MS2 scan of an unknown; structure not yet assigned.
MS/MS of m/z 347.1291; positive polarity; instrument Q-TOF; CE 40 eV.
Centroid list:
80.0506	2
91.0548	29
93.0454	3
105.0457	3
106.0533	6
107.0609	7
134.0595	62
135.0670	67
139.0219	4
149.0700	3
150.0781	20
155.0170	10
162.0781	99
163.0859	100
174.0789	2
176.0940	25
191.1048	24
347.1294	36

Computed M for [M+H]+: 347.1291 - 1.0073 = 346.1218
Mass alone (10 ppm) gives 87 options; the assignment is C15H18N6O2S, error +1.8 ppm, RDBE 10.
Working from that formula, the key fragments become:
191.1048 C8H11N6+, loss of C7H8O2S
176.0940 C8H10N5+, loss of C7H9NO2S
162.0781 C7H8N5+, loss of C8H11NO2S
155.0170 C7H7O2S+, loss of C8H12N6
150.0781 C6H8N5+, loss of C9H11NO2S
139.0219 C7H7OS+, loss of C8H12N6O
135.0670 C6H7N4+, loss of C9H12N2O2S
91.0548 C7H7+, loss of C8H12N6O2S
ID: Cc1ccc(S(=O)(=O)NCCNc2ccc3nc(C)nn3n2)cc1  FORMULA: C15H18N6O2S
